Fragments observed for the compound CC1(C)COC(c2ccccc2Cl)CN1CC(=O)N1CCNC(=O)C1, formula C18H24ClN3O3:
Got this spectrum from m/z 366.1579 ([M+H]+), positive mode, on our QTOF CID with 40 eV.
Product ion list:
**>30%** 166.0423
**5-30%** 131.0735 130.0659 238.0998 294.1009 139.0312 249.0793 168.0581 138.0235 129.0665
**<5%** 164.0266 113.0717 237.0795 221.0848 101.0718 266.1057
